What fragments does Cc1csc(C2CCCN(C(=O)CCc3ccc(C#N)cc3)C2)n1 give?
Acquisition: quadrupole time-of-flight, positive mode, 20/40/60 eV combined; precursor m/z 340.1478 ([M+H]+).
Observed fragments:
340.148: I = 100 (C19H22N3OS+)
183.096: I = 16 (C9H15N2S+)
166.069: I = 25 (C9H12NS+)
154.069: I = 33 (C8H12NS+)
151.046: I = 6 (C8H9NS+)
150.038: I = 3 (C8H8NS+)
140.053: I = 2 (C7H10NS+)
130.066: I = 15 (C9H8N+)
126.038: I = 6 (C6H8NS+)
116.050: I = 2 (C8H6N+)
114.038: I = 3 (C5H8NS+)
112.022: I = 7 (C5H6NS+)
103.055: I = 7 (C8H7+)
